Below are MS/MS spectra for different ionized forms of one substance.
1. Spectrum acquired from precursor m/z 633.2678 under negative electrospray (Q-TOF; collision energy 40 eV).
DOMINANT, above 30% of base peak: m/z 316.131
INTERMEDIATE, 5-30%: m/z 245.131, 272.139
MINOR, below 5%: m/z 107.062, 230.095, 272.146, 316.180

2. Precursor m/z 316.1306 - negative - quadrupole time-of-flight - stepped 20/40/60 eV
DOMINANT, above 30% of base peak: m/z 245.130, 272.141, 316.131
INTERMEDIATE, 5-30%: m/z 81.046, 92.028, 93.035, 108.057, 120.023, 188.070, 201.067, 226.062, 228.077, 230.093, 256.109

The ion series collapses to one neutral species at 317.1375 from 633.2678 as [2M-H]-, 317.1379 from 316.1306 as [M-H]-.
1. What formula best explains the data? C16H19N3O4
2. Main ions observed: from the [M-H]- precursor, 272.141 C15H18N3O2-; 256.109 C14H14N3O2-; 230.093 C12H12N3O2-; 226.062 C12H8N3O2-; 201.067 C11H9N2O2-
3. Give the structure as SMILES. CCOc1ccc(C(=O)Nc2cnn(C(C)(C)C(=O)O)c2)cc1
